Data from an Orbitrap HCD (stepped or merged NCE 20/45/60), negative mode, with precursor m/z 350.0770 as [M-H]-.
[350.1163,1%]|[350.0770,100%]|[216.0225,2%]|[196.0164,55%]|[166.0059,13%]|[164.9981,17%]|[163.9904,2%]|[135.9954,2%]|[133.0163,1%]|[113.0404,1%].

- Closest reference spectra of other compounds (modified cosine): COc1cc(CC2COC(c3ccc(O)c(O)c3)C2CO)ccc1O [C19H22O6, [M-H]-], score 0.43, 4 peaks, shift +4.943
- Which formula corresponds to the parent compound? C15H17ClF3NO3
- Identify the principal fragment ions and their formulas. 196.0164 C9H7ClNO2-; 166.0059 C8H5ClNO-
- What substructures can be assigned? amide, methoxy, benzene ring, trifluoromethyl, aryl chloride
- Which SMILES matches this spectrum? COCc1cc(Cl)ccc1NC(=O)C1(C(F)(F)F)CCOCC1
